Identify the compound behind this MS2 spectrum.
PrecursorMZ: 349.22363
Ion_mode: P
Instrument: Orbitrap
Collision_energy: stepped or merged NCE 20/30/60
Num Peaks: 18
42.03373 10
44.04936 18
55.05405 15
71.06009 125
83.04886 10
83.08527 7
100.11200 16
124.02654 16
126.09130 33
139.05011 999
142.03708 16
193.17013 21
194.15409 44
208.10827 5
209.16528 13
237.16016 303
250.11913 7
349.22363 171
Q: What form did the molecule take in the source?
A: [M+H]+
Q: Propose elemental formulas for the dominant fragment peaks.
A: 237.16016 C13H21N2O2+; 194.15409 C12H20NO+; 139.05011 C6H7N2O2+; 126.09130 C7H12NO+; 71.06009 C3H7N2+
Q: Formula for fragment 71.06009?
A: C3H7N2+
Q: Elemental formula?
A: C18H28N4O3
Q: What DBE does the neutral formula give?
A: 7
Q: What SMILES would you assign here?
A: COc1nn(C)cc1C(=O)N1CCC(C(=O)N2CCCC(C)C2)CC1
